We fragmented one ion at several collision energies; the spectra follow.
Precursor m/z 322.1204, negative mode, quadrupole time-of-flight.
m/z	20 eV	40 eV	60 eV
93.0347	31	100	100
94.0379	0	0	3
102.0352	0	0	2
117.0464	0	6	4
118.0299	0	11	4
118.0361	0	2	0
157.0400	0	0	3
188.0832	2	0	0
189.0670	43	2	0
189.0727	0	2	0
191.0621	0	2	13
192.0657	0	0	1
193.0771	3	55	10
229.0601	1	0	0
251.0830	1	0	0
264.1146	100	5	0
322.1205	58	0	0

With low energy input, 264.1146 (C16H14N3O-) is the prominent product ion; with high energy input, 93.0347 (C6H5O-) is.
ADDUCT	[M-H]-
FRAGMENTS	264.1146 C16H14N3O-; 118.0299 C7H4NO-; 93.0347 C6H5O-
FORMULA	C18H17N3O3
SMILES	CCc1nnc(-c2cccc(NC(=O)COc3ccccc3)c2)o1
